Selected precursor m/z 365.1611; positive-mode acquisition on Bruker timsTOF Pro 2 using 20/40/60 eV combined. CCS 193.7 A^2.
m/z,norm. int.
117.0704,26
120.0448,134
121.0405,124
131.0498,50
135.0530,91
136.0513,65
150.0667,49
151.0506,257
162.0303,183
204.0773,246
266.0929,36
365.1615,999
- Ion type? [M+H]+
- Write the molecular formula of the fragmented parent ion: C20H21N4O3+
- Which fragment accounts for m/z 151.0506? C7H7N2O2+
- Identify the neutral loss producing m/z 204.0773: C10H11NO
- Deduce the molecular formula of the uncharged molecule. C20H20N4O3
- Groups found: lactam, methoxy, benzene ring, pyridine
- Molecular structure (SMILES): COc1cnccc1-c1noc(C2CCC(=O)N(C)C2c2ccccc2)n1
